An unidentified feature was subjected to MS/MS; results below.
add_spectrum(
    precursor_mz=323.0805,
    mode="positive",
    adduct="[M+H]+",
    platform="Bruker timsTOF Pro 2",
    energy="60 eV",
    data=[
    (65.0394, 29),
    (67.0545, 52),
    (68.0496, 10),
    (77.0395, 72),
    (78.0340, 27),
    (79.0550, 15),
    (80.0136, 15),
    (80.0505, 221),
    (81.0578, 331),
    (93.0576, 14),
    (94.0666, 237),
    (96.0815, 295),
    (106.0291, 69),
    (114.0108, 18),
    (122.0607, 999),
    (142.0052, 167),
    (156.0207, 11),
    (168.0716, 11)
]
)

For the [M+H]+ case the neutral comes to 323.0805 - 1.0073 = 322.0732 Da.
formula_candidates=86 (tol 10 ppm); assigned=C15H15ClN2O4; error=+3.7 ppm; rdbe=9
Identify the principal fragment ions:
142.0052 C6H5ClNO+, loss of C9H11NO3
122.0607 C7H8NO+, loss of C8H8ClNO3
106.0291 C6H4NO+, loss of C9H12ClNO3
96.0815 C6H10N+, loss of C9H6ClNO4
94.0666 C6H8N+, loss of C9H8ClNO4
81.0578 C5H7N+, loss of C10H9ClNO4
80.0505 C5H6N+, loss of C10H10ClNO4
77.0395 C6H5+, loss of C9H11ClN2O4; phenyl
Likely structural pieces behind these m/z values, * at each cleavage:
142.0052 *Nc1ccc(O*)c(Cl)c1
122.0607 *C(=O)c1cc(C)[nH]c1C
96.0815 *c1cc(C)[nH]c1C
94.0666 *c1cc(C)[nH]c1C
Verdict: 2-[2-chloro-4-(2,5-dimethyl-1H-pyrrole-3-amido)phenoxy]acetic acid, formula C15H15ClN2O4, SMILES Cc1cc(C(=O)Nc2ccc(OCC(=O)O)c(Cl)c2)c(C)[nH]1.
